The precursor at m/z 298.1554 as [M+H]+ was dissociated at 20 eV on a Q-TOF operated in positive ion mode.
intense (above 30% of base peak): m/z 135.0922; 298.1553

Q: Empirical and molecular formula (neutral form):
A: C17H19N3O2
Q: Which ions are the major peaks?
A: 135.0922 C8H11N2+
Q: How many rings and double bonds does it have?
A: 10
Q: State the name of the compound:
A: N-(1-methyl-4,5,6,7-tetrahydro-1H-indazol-4-yl)-2,3-dihydro-1-benzofuran-2-carboxamide
Q: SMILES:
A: Cn1ncc2c1CCCC2NC(=O)C1Cc2ccccc2O1
